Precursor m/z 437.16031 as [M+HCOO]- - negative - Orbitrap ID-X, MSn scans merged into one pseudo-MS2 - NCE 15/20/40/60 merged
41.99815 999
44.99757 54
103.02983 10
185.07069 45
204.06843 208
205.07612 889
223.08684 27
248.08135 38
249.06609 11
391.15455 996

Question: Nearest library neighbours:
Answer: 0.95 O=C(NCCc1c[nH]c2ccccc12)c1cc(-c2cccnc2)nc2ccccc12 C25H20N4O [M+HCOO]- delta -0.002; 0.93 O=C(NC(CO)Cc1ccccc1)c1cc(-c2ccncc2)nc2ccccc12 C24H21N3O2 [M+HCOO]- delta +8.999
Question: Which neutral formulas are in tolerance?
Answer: C18H17FN10 (-0.2 ppm), C25H20N4O (-4.1 ppm), C12H27F3N6OS2 (-4.8 ppm); 61 CHNOPSFCl formulas within 5 ppm
Question: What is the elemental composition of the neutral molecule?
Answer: C25H20N4O
Question: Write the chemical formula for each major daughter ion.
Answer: 391.15455 C25H19N4O-, 248.08135 C15H10N3O-, 205.07612 C14H9N2-, 185.07069 C11H9N2O-, 41.99815 CNO-
Question: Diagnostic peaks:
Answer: 41.99815 = cyanate
Question: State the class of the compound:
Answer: Organoheterocyclic compounds > Quinolines and derivatives > Quinoline carboxamides
Question: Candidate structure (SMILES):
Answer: c1cnccc1-c1cc(C(=O)NCCc2c[nH]c3ccccc23)c2ccccc2n1
